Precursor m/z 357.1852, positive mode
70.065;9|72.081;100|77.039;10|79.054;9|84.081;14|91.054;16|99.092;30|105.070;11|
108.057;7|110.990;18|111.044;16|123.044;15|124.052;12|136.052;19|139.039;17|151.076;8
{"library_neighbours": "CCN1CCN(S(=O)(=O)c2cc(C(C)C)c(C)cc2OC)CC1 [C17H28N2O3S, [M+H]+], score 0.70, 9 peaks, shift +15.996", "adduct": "[M+H]+", "formula": "C17H28N2O4S", "precursor_ion": "C17H29N2O4S+", "rdbe": "5", "groups": "tertiary amine; sulfonamide; benzene ring; piperazine", "smiles": "CCOc1cc(S(=O)(=O)N2CCN(CC)CC2)c(OCC)cc1C", "instrument": "Bruker timsTOF Pro 2", "collision_energy": "60 eV", "ccs": "186.4"}
